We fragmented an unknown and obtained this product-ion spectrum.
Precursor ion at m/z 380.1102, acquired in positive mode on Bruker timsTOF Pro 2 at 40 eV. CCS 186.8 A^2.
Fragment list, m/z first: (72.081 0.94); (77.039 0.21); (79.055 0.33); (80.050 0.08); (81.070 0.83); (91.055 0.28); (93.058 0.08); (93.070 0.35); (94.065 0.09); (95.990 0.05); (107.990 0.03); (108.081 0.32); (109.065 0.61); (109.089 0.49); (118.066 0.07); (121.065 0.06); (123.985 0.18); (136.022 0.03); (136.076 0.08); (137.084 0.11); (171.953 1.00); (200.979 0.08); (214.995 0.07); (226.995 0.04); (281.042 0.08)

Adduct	[M+H]+
Formula	C17H21N3O3S2
Smiles	CN(C(=O)C1CC12CCN(S(=O)(=O)c1ccc(C#N)s1)CC2)C1CC1
